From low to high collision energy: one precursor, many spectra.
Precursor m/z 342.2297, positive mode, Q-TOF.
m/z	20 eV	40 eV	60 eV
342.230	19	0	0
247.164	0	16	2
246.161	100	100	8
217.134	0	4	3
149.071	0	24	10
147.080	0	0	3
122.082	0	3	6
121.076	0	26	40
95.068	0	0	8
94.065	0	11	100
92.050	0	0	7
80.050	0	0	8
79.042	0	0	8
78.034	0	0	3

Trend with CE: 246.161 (C14H20N3O+) dominant early, 94.065 (C6H8N+) dominant late.
{"adduct": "[M+H]+", "formula": "C19H27N5O", "smiles": "Cc1cc(C)n(CC2CCCCN2C(=O)c2ccnc(N(C)C)c2)n1"}
